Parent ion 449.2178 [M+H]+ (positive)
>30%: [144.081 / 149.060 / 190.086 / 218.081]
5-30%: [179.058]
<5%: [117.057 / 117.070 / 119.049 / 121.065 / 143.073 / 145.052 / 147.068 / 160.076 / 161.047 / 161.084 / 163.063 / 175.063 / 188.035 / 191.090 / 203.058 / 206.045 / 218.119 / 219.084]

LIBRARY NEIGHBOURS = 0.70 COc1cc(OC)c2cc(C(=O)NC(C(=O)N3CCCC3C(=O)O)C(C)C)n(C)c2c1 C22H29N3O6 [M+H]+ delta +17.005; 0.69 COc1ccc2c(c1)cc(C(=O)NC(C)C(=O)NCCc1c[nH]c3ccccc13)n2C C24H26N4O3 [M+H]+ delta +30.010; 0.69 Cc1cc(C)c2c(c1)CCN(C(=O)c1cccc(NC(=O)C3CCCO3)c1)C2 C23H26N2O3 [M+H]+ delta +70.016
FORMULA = C25H28N4O4
FRAGMENTS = 218.081 C12H12NO3+, 190.086 C11H12NO2+, 147.068 C9H9NO+, 145.052 C9H7NO+, 144.081 C10H10N+
CLASS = Carboxylic acids and derivatives
SMILES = N(CCc1c[nH]c2ccccc12)C(=O)C(C)NC(=O)c1cc2c(OC)ccc(OC)c2n1C
INSTRUMENT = Orbitrap ID-X
COLLISION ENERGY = 60% (normalized)
